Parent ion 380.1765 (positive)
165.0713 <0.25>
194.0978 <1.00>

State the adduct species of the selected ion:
[M+H]+
Formula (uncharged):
C22H22FN3O2
Best-matching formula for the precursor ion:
C22H23FN3O2+
Can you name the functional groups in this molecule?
ketone; tertiary amine; benzene ring; imidazole; aryl fluoride
Please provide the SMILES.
O=C(CCCN1CC=C(n2c(=O)[nH]c3ccccc32)CC1)c1ccc(F)cc1
Which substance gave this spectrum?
droperidol
MS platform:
Orbitrap ID-X
Collision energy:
20% (normalized)
